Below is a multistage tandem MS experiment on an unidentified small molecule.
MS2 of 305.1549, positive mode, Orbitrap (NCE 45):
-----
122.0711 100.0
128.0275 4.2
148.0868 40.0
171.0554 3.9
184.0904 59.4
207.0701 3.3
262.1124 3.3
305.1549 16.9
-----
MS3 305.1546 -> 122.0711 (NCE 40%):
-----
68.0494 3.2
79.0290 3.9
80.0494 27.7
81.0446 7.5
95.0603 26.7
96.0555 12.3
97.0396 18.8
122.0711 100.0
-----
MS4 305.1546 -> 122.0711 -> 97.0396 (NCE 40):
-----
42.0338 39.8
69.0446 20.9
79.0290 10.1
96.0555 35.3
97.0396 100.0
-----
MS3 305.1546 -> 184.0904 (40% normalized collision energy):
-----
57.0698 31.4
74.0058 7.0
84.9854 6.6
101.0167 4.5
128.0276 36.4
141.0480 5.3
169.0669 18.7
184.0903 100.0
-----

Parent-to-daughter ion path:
C14H21N6S+ -(C8H13N3S)-> C6H8N3+
C14H21N6S+ -(C6H7N3)-> C8H14N3S+
Adduct	[M+H]+
Formula	C14H20N6S
Smiles	CC(C)(C)c1nnc(N2CCN(c3ncccn3)CC2)s1
